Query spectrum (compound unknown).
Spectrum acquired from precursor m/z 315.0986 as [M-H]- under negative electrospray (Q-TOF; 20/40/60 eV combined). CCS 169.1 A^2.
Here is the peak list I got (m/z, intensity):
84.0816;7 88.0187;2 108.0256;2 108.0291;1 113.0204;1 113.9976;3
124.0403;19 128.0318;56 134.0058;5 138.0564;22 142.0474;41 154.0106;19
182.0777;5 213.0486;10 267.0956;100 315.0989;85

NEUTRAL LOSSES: CH4S (methanethiol) to 267.0956
FORMULA: C14H18F2N2O2S
SMILES: CCC(CSC)N(C)C(=O)C(=O)Nc1cc(F)cc(F)c1
